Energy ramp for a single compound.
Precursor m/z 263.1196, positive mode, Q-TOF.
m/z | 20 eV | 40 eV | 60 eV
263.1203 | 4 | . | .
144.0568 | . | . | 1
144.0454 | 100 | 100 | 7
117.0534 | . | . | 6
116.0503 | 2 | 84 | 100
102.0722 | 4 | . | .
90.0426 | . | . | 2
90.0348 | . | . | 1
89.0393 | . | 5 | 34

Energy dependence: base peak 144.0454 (C6H7FNO2+) at low CE -> 116.0503 (C5H7FNO+) at high CE.
ADDUCT: [M+H]+
FRAGMENTS: 144.0454 C6H7FNO2+, 116.0503 C5H7FNO+, 89.0393 C4H6FO+
FORMULA: C14H15FN2O2
NAME: [(2S,4S)-4-fluoro-1-(1H-indole-6-carbonyl)pyrrolidin-2-yl]methanol
SMILES: O=C(c1ccc2cc[nH]c2c1)N1CC(F)CC1CO
